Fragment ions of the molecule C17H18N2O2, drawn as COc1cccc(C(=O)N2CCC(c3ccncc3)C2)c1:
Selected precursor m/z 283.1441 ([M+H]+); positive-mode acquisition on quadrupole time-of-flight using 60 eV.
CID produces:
peak_mz: [77.0396,79.0426,79.0552,80.0510,89.0392,90.0473,91.0549,92.0263,93.0582,103.0548,104.0500,105.0577,106.0654,107.0497,117.0582,118.0656,120.0813,130.0663,132.0806,135.0447]
intensity: [100,5,7,6,4,4,10,73,17,6,19,5,16,47,28,47,37,4,7,13]
label: ["C6H5+","C5H5N+","C6H7+","C5H6N+","C7H5+","C7H6+","C7H7+","C6H4O+","C6H7N+","C8H7+","C7H6N+","C7H7N+","C7H8N+","C7H7O+","C8H7N+","C8H8N+","C8H10N+","C9H8N+","C9H10N+","C8H7O2+"]
